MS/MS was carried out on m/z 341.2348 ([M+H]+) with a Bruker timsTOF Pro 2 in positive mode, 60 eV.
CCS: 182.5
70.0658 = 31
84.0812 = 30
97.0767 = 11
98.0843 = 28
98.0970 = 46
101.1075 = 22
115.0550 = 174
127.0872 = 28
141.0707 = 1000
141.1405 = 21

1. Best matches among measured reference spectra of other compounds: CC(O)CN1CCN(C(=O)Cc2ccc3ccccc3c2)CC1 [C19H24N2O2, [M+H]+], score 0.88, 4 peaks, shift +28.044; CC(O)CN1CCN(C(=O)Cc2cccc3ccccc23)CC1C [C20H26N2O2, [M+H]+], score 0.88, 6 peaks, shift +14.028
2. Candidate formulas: C10H29FN10S (-1.8 ppm), C20H28N4O (+3.6 ppm), C10H26F2N10O (+4.7 ppm), C12H32N6O3S (+5.5 ppm), C13H25FN10 (+8.1 ppm); 19 CHNOPSFCl formulas within 10 ppm
3. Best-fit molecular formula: C20H28N4O
4. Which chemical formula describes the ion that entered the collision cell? C20H29N4O+
5. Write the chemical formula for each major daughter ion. 141.0707 C11H9+, 98.0970 C6H12N+, 84.0812 C5H10N+, 70.0658 C4H8N+
6. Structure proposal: CC(CN1CCN(C)CC1)NC(=O)NCc1cccc2ccccc12
